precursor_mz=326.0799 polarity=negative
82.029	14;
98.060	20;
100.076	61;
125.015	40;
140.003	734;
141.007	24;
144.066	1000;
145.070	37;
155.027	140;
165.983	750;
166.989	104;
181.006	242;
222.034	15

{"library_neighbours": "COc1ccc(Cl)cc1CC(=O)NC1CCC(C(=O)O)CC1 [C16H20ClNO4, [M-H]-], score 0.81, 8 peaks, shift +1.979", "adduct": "[M-H]-", "candidate_formulas": "C15H18ClNO5 (-0.5 ppm), C11H16F3N3O3S (+2.2 ppm), C21H13NO3 (-7.2 ppm); 67 CHNOPSFCl formulas within 10 ppm", "formula": "C15H18ClNO5", "fragments": "181.006 C9H6ClO2-, 165.983 C8H3ClO2-, 155.027 C8H8ClO-, 144.066 C6H10NO3-, 140.003 C7H5ClO-, 125.015 C7H6Cl-, 100.076 C5H10NO-", "smiles": "OC(=O)CC1CN(C(=O)Cc2cc(Cl)ccc2OC)CCO1", "instrument": "Bruker timsTOF Pro 2", "collision_energy": "40 eV", "ccs": "181.6"}
